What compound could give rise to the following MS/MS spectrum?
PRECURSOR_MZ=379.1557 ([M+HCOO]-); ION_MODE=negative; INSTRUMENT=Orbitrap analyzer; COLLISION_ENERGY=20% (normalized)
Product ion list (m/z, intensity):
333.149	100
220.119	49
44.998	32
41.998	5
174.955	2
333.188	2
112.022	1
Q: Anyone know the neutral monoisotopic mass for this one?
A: 334.1576
Q: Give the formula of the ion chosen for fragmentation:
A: C16H23N6O3S-
Q: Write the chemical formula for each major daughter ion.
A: 333.149 C15H21N6OS-; 41.998 CNO-
Q: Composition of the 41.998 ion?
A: CNO-
Q: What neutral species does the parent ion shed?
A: CH2O2 (formic acid from the adduct) to 333.149
Q: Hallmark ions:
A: 41.998 = cyanate
Q: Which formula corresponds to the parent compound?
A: C15H22N6OS
Q: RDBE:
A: 8
Q: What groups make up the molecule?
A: amide; thiazole; pyrimidine
Q: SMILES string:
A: N(CC)c1cc(NCCNC(=O)c2sc(C)nc2C)nc(C)n1
